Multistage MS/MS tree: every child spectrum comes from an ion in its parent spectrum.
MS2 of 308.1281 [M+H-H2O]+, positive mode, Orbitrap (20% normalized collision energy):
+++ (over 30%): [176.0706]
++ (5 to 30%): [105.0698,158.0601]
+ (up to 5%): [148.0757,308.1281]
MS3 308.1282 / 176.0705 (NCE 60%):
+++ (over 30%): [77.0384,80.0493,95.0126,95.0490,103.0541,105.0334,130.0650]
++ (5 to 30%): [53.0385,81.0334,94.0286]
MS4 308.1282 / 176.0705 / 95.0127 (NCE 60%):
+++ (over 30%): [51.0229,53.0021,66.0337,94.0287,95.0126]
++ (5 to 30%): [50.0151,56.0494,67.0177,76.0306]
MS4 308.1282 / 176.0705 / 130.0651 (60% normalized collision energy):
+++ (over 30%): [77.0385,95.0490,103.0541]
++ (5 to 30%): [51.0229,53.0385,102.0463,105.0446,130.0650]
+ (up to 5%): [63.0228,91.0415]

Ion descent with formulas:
C19H18NO3+, minus C9H8O gives C10H10NO2+, minus C5H7N gives C5H3O2+
C19H18NO3+, minus C9H8O gives C10H10NO2+, minus CH2O2 gives C9H8N+
formula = C19H19NO4
smiles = Cc1cccc(CC(=O)NCC(O)c2ccc(-c3ccco3)o2)c1
